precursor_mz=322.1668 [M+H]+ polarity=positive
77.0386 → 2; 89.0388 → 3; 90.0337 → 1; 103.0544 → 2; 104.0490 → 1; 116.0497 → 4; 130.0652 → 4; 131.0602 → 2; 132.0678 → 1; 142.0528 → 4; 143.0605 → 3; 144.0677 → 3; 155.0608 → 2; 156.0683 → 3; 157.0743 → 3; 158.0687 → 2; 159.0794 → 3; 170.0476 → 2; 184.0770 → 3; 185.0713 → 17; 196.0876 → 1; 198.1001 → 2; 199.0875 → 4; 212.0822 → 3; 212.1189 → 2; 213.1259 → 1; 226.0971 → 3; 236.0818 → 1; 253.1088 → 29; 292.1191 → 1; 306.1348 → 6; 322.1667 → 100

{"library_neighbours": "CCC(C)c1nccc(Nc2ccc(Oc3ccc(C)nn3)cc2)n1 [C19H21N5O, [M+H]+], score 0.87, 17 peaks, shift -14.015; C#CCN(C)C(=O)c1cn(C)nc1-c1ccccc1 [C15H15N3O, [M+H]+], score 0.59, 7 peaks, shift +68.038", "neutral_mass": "321.1590", "candidate_formulas": "C18H19N5O (+1.8 ppm), C15H20FN5O2 (-1.8 ppm), C10H23N7O3S (+3.8 ppm), C17H23NO5 (+5.9 ppm); 27 CHNOPSFCl formulas within 10 ppm", "formula": "C18H19N5O", "fragments": "306.1348 C17H16N5O+, 226.0971 C13H12N3O+, 199.0875 C12H11N2O+, 185.0713 C11H9N2O+, 142.0528 C9H6N2+", "name": "N-{4-[(6-methylpyridazin-3-yl)oxy]phenyl}-2-(propan-2-yl)pyrimidin-4-amine", "smiles": "C(C)(C)c1nccc(Nc2ccc(Oc3ccc(C)nn3)cc2)n1", "instrument": "Bruker timsTOF Pro 2", "collision_energy": "stepped 20/40/60 eV", "ccs": "189.7"}
